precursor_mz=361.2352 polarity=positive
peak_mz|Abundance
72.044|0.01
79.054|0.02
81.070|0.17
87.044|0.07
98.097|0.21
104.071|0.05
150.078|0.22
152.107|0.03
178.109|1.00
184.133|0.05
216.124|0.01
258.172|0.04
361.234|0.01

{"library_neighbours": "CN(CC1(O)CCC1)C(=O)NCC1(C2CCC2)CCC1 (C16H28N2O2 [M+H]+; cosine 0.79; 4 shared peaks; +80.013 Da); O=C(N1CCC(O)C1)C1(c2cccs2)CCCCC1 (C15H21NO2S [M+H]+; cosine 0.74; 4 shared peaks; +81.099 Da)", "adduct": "[M+H]+", "candidate_formulas": "C18H28N6O2 (+1.5 ppm), C18H36N2OS2 (+2.8 ppm), C23H30F2O (+4.0 ppm), C22H32O4 (-5.9 ppm), C13H26F2N10 (-8.5 ppm); 30 CHNOPSFCl formulas within 10 ppm", "formula": "C18H28N6O2", "smiles": "CCn1cnc2c(N(C)C3CCC(NC(=O)CCOC)CC3)ncnc21", "instrument": "Bruker timsTOF Pro 2", "collision_energy": "40 eV", "ccs": "187.4"}
